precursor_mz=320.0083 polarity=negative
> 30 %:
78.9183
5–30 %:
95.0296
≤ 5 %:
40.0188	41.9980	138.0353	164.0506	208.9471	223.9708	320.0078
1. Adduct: [M-H]-
2. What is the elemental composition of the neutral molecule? C15H13BrFNO
3. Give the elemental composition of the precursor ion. C15H12BrFNO-
4. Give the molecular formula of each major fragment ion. 223.9708 C9H7BrNO-; 95.0296 C6H4F-; 78.9183 Br-
5. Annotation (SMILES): CC(NC(=O)c1ccc(F)cc1)c1ccc(Br)cc1
6. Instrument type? Orbitrap ID-X
7. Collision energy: NCE 45%
